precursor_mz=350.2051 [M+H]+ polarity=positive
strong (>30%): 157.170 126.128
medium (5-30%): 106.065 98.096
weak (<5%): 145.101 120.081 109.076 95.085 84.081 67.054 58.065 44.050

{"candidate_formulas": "C16H26F3N3O2 (+0.3 ppm), C9H26F3N9S (-1.6 ppm), C11H27ClF3N7 (+2.8 ppm), C13H27F4N3O3 (-3.0 ppm), C9H23F4N9O (+4.7 ppm); 16 CHNOPSFCl formulas within 5 ppm", "formula": "C16H26F3N3O2", "smiles": "CN(CCC1CCCCN1C)C(=O)C1CCC(C(F)(F)F)NC1=O", "instrument": "Orbitrap ID-X", "collision_energy": "45% (normalized)"}
